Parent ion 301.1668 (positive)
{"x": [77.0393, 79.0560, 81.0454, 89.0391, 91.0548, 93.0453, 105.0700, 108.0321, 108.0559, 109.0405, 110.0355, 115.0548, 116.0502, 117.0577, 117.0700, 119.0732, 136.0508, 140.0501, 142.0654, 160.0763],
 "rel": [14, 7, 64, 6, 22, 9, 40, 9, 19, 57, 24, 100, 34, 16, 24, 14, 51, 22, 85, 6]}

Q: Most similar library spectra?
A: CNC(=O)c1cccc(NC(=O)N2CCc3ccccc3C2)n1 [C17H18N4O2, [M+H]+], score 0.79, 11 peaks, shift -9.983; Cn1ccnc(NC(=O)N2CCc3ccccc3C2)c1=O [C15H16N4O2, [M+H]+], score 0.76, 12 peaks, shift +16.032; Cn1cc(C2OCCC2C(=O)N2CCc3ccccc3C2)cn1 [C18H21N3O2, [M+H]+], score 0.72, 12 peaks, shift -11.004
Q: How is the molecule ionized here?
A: [M+H]+
Q: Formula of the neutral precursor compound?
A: C16H20N4O2
Q: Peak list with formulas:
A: 142.0654 C10H8N+; 115.0548 C9H7+; 81.0454 C4H5N2+
Q: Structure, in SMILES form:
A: COCCn1cc(NC(=O)N2CCc3ccccc3C2)cn1
Q: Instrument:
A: Bruker timsTOF Pro 2
Q: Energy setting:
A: 60 eV
Q: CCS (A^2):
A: 178.6
